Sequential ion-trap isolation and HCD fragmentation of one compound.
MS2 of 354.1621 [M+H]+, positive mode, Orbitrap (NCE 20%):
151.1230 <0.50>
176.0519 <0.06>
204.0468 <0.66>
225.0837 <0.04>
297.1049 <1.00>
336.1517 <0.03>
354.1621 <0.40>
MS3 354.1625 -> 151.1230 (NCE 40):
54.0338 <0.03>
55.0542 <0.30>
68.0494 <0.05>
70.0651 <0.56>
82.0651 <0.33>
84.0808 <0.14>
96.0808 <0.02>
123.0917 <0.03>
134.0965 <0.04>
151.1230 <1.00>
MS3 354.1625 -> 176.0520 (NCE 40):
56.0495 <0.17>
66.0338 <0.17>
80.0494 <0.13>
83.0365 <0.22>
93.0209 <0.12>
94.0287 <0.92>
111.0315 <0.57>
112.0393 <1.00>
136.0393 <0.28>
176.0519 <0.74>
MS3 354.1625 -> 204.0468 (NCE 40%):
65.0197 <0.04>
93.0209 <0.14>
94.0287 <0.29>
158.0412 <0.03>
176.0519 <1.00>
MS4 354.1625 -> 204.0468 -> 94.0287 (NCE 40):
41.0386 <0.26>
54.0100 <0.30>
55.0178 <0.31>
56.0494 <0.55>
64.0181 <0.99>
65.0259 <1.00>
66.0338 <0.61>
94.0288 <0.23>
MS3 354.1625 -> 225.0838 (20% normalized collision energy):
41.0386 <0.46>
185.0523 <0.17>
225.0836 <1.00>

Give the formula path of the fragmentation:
C17H22F2N3O3+ -(C8H7F2NO3)-> C9H15N2+
C17H22F2N3O3+ -(C6H11NO2)-> C11H11F2N2O+
Candidate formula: C17H21F2N3O3. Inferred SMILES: O=C(NC1CC1)C1CCCN(C(=O)c2cccc(OCC(F)F)n2)C1.
